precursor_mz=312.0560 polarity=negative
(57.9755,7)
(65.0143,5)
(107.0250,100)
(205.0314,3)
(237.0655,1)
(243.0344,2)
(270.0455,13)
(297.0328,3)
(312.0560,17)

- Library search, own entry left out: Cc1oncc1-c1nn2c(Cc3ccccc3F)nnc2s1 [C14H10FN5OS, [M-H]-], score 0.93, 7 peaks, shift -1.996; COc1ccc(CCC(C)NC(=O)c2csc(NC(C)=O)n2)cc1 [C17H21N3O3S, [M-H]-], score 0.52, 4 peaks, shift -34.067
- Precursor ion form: [M-H]-
- Mass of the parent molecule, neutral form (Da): 313.0633
- What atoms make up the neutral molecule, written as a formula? C14H11N5O2S
- Assigned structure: COc1ccc(-c2nnc3sc(-c4cnoc4C)nn23)cc1
- Instrument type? Orbitrap ID-X
- Which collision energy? NCE 30%
